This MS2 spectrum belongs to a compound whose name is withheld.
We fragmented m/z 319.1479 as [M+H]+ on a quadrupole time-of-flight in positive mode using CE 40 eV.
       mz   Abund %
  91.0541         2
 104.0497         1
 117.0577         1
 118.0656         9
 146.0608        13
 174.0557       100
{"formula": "C17H22N2O2S", "smiles": "C1(C(C)C)CN(C(=O)c2ccc3c(c2)CCC(=O)N3)CCS1"}
